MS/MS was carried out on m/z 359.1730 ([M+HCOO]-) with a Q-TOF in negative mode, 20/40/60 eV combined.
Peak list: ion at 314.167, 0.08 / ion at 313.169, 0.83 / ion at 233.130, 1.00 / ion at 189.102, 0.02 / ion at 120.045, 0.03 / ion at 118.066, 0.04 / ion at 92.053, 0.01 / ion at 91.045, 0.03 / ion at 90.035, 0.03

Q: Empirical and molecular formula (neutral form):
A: C17H22N4O2
Q: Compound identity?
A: 4-(2,6-dimethylmorpholine-4-carbonyl)-N-[(1H-pyrazol-3-yl)methyl]aniline
Q: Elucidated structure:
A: CC1CN(C(=O)c2ccc(NCc3cc[nH]n3)cc2)CC(C)O1
